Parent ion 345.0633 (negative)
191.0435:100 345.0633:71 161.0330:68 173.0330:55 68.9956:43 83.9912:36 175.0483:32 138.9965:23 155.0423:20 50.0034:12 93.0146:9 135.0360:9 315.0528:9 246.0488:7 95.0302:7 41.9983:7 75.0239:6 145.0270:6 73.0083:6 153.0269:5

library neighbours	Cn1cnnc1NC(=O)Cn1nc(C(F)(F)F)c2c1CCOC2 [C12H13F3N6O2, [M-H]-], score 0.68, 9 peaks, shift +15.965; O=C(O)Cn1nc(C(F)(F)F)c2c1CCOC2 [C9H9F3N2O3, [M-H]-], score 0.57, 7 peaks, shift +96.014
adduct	[M-H]-
neutral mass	346.0711
candidate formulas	C17H18Cl2F2O (+0.9 ppm), C13H13F3N4O2S (-1.6 ppm), C16H12F2N4OS (+1.7 ppm); 57 CHNOPSFCl formulas within 5 ppm
formula	C13H13F3N4O2S
diagnostic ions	41.9983 = cyanate
smiles	O=C(Cn1nc(C(F)(F)F)c2c1CCOC2)NCc1nccs1
instrument	Orbitrap ID-X, MSn scans merged into one pseudo-MS2
collision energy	merged NCE 20/30/40/60
